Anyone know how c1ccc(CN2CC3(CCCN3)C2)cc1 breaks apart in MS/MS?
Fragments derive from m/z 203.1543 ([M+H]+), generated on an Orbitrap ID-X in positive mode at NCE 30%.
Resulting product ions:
large (30-100%): [91.054 [C7H7+]]
medium (5-30%): [84.080 [C5H10N+] 98.096 [C6H12N+] 120.080 [C8H10N+]]
small (0-5%): [44.049 [C2H6N+] 56.049 [C3H6N+] 160.112 [C11H14N+] 203.154 [C13H19N2+]]
